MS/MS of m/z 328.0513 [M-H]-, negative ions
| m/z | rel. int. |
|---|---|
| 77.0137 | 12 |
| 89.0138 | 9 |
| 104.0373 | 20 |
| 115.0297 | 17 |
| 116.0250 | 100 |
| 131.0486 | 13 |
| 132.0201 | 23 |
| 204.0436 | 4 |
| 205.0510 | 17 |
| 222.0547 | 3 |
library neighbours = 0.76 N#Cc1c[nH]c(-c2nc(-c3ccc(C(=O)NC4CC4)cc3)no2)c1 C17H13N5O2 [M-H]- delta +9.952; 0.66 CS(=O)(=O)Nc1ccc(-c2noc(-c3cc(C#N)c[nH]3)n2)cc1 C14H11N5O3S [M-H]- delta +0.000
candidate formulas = C14H11N5O3S (+1.0 ppm), C11H12FN5O4S (-2.5 ppm), C9H6F3N9O2 (-3.3 ppm); 81 CHNOPSFCl formulas within 10 ppm
formula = C14H11N5O3S
smiles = CS(=O)(=O)Nc1cccc(-c2noc(-c3cc(C#N)c[nH]3)n2)c1
instrument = Bruker timsTOF Pro 2
collision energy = 60 eV
ccs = 190.3
